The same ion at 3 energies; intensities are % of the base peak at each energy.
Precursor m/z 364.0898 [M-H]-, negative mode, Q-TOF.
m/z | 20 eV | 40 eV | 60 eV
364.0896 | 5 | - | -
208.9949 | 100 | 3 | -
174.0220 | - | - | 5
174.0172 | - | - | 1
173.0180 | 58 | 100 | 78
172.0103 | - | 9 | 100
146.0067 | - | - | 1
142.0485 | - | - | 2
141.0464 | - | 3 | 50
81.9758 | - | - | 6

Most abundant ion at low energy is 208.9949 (C9H6ClN2S-); at high energy it is 172.0103 (C9H4N2S-).
Fragments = 208.9949 C9H6ClN2S-, 173.0180 C9H5N2S-, 172.0103 C9H4N2S-
Formula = C17H20ClN3O2S
Smiles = C(O)C1CCC(NC(=O)Nc2cccnc2-c2ccc(Cl)s2)CC1
